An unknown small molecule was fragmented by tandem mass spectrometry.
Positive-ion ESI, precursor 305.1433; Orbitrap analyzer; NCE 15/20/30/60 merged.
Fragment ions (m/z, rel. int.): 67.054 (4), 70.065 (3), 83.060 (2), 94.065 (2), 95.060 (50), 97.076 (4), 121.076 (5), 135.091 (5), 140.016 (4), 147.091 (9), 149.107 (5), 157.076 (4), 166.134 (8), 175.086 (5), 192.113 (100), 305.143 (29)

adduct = [M+H]+
formula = C15H20N4OS
smiles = Cc1cscc1NC(=O)N1CCCC(c2ccn(C)n2)C1
